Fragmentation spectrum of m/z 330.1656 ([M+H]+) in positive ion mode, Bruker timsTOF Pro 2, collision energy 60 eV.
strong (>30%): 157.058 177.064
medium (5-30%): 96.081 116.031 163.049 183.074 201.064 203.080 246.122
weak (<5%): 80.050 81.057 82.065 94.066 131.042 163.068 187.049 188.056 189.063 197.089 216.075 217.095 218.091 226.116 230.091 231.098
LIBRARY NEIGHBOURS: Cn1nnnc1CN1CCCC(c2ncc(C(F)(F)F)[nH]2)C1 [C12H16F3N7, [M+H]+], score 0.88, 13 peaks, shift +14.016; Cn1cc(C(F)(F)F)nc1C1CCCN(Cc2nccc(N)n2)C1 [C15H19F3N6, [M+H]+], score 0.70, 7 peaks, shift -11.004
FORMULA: C13H18F3N7
SMILES: FC(F)(F)c1cn(C)c(C2CCCN(Cc3nnnn3C)C2)n1
